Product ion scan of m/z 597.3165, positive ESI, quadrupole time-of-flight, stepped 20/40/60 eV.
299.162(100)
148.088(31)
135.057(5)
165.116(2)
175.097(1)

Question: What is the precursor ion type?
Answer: [2M+H]+
Question: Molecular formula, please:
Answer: C15H18N6O
Question: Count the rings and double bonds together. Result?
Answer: 10
Question: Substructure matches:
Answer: amide; pyrrolidine; pyrimidine
Question: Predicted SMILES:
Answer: Cc1ncc(C(=O)N2CCCC2c2ccc(N)nn2)c(C)n1
